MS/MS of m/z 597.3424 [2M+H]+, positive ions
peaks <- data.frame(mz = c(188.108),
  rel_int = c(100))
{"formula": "C18H22N2O2", "fragments": "188.108 C12H14NO+", "smiles": "Cc1ccc(CNC(C)c2ccc(N3CCCC3=O)cc2)o1", "instrument": "Bruker timsTOF Pro 2", "collision_energy": "60 eV", "ccs": "237.4"}
